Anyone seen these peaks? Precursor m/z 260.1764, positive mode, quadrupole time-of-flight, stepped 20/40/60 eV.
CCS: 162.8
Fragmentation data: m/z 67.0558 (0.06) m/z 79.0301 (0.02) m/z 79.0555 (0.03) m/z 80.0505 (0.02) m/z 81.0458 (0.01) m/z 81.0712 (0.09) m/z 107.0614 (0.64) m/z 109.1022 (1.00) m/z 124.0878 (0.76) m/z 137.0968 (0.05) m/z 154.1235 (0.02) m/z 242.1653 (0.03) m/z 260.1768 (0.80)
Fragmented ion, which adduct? [M+H]+. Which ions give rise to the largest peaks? 124.0878 C6H10N3+; 109.1022 C8H13+; 107.0614 C6H7N2+; 81.0712 C6H9+; 67.0558 C5H7+. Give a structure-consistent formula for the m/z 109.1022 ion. C8H13+. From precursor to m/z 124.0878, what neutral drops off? C9H12O. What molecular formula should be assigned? C15H21N3O. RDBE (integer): 7. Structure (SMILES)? CC(NC(=O)C1CCC2(CC1)CC2)c1cnccn1.
